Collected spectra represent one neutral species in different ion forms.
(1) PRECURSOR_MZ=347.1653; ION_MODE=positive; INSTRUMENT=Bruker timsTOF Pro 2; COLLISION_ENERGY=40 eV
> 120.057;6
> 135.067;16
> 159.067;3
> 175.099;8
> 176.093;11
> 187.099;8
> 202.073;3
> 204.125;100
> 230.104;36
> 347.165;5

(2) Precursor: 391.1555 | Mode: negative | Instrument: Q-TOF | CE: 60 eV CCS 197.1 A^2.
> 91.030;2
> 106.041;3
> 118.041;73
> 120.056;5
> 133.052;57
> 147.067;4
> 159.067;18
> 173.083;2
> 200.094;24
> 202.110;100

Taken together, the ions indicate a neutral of 346.1580 from 347.1653 as [M+H]+; 346.1573 from 391.1555 as [M+HCOO]-.
{"formula": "C16H22N6OS", "fragments": "from the [M+H]+ precursor, 230.104 C11H12N5O+, 204.125 C10H14N5+, 176.093 C8H10N5+, 175.099 C9H11N4+, 135.067 C6H7N4+", "smiles": "n1ccn2nc(NC3CCN(C(=O)NC4CSC(C)C4)C3)ccc12"}
